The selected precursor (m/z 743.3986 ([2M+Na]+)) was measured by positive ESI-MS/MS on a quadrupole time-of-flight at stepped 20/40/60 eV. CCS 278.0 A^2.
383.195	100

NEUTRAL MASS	360.2049
FORMULA	C20H28N2O4
FRAGMENTS	383.195 C20H28N2NaO4+
